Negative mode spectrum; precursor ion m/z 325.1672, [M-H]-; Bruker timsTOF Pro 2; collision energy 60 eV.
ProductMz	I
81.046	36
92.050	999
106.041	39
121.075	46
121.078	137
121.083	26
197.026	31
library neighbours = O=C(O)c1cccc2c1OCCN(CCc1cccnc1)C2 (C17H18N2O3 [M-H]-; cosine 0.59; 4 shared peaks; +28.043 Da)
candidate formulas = C18H22N4O2 (+0.6 ppm), C14H27FO7 (+1.2 ppm), C15H31FO2S2 (-1.5 ppm), C15H28F2O3S (+5.4 ppm), C12H27ClN4O4 (+7.3 ppm); 32 CHNOPSFCl formulas within 10 ppm
formula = C18H22N4O2
fragments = 121.078 C7H9N2-; 92.050 C6H6N-; 81.046 C4H5N2-
rdbe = 10
smiles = Cc1ccncc1C(=O)NC1CCOC1c1cnn(CC2CC2)c1
